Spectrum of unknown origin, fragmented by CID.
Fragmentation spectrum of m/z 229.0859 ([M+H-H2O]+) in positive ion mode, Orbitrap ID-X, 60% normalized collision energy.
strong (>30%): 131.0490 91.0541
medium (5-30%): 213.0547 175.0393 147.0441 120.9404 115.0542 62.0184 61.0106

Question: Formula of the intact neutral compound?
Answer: C14H14O4
Question: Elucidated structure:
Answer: CC1(C)Oc2cc3oc(=O)ccc3cc2CC1O
Question: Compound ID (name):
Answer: Decursinol
